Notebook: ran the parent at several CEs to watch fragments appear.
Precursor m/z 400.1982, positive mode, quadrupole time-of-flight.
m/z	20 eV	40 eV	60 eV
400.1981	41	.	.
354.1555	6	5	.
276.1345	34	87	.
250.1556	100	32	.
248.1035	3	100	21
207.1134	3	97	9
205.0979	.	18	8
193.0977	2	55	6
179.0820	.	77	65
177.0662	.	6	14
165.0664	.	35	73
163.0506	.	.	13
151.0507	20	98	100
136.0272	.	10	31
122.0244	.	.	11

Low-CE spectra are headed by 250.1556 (C13H20N3O2+); high-CE spectra are headed by 151.0507 (C7H7N2O2+).
{"adduct": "[M+H]+", "fragments": "276.1345 C14H18N3O3+; 250.1556 C13H20N3O2+; 248.1035 C12H14N3O3+; 207.1134 C11H15N2O2+; 205.0979 C11H13N2O2+; 193.0977 C10H13N2O2+; 179.0820 C9H11N2O2+; 177.0662 C9H9N2O2+", "formula": "C20H25N5O4", "smiles": "CCOC(=O)c1ccc(N2CCCN(C(=O)Nc3cccnc3OC)CC2)nc1"}
